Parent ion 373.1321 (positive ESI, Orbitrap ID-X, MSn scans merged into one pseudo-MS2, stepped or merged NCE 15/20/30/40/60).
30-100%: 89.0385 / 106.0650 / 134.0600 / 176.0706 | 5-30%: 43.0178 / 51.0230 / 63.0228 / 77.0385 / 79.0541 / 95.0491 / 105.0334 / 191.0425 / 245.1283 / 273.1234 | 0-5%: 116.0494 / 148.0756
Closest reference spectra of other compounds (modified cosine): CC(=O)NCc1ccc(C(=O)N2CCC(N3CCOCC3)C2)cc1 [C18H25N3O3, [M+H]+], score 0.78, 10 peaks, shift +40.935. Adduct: [M+H]+. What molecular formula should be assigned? C18H20N4O3S. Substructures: amide, benzene ring, pyrrolidine, thiazole. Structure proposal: CC(=O)NCc1ccc(C(=O)N2CCCC2C(=O)Nc2nccs2)cc1.
